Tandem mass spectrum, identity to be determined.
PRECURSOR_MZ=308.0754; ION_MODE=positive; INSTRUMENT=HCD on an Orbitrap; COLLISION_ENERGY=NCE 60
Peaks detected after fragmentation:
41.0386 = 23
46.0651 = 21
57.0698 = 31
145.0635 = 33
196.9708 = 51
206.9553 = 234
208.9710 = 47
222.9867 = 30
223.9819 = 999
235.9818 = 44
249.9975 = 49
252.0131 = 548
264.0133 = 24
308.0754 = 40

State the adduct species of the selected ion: [M+H]+. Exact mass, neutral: 307.0684. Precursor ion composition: C14H19BrN3+. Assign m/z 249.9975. C10H9BrN3+. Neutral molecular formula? C14H18BrN3. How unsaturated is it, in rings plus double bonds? 7. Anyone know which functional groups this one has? benzene ring, pyrimidine, aryl bromide. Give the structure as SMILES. CCCCN(CC)c1ncnc2ccc(Br)cc12. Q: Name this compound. 6-bromo-N-butyl-N-ethylquinazolin-4-amine.
